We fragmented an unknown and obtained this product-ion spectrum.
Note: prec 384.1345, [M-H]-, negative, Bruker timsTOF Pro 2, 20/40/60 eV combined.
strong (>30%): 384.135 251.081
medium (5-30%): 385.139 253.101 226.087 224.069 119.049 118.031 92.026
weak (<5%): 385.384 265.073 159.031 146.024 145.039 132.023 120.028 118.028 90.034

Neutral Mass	385.1426
Precursor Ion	C23H18N3O3-
Fragments	251.081 C15H11N2O2-, 226.087 C14H12NO2-, 224.069 C14H10NO2-, 119.049 C8H7O-, 118.031 C7H4NO-
Formula	C23H19N3O3
Rdbe	16
Groups	amide, benzene ring
Smiles	O=C(NCc1ccccc1)c1cccc(OCc2nnc(-c3ccccc3)o2)c1
